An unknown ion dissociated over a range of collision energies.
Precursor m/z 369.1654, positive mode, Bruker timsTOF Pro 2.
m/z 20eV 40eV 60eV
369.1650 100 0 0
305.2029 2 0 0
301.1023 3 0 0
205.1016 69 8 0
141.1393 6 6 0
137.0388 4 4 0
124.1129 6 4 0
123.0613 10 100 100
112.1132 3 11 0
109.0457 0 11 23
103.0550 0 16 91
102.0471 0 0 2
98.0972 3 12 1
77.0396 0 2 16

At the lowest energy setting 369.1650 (C18H26FN2O3S+) is the base peak; at the highest, 123.0613 (C8H8F+) is.
- Adduct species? [M+H]+
- Assign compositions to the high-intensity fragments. 123.0613 C8H8F+; 109.0457 C7H6F+; 98.0972 C6H12N+
- Based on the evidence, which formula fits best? C18H25FN2O3S
- Deduced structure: CC(CC(=O)N1CC(S(=O)(=O)NC2CCCC2)C1)c1ccccc1F
- Name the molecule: N-cyclopentyl-1-[3-(2-fluorophenyl)butanoyl]azetidine-3-sulfonamide
